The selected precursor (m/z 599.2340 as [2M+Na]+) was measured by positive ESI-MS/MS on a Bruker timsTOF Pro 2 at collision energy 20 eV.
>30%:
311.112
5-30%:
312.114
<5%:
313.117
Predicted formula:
C14H16N4O3
